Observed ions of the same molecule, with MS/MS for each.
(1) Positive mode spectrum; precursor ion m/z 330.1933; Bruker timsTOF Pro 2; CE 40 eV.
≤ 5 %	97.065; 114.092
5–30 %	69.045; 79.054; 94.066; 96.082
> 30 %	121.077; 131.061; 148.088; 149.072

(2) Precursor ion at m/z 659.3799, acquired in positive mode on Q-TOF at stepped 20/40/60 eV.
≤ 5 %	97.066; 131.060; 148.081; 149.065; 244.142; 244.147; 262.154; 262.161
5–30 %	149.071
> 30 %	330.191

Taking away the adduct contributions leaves 329.1860 from 330.1933 as [M+H]+; 329.1863 from 659.3799 as [2M+H]+.
Elemental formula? C17H23N5O2
Assigned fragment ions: from the [M+H]+ precursor, 149.072 C8H9N2O+, 148.088 C8H10N3+, 131.061 C8H7N2+, 121.077 C7H9N2+, 96.082 C6H10N+
Resolved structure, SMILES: CCNc1cccnc1C(=O)NC1CC(Cn2ccnc2)CC1O
